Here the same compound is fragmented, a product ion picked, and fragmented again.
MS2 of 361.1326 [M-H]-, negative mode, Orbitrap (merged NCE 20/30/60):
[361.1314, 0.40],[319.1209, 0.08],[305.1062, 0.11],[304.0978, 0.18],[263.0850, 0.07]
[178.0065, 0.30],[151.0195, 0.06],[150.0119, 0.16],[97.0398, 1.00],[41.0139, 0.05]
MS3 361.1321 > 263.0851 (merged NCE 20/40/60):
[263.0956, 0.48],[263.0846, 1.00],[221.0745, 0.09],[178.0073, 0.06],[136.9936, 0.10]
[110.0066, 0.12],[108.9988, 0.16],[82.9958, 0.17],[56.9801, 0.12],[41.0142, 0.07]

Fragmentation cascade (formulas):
C17H21N4O3S- -(C4H6N2O)-> C13H15N2O2S-
Question: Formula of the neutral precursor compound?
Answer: C17H22N4O3S
Question: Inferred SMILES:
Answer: CCc1nnc(-c2cc(NC(=O)C3CCN(C(C)=O)CC3)c(C)s2)o1
Question: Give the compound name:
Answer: 1-ACETYL-N-[5-(5-ETHYL-1,3,4-OXADIAZOL-2-YL)-2-METHYLTHIOPHEN-3-YL]PIPERIDINE-4-CARBOXAMIDE
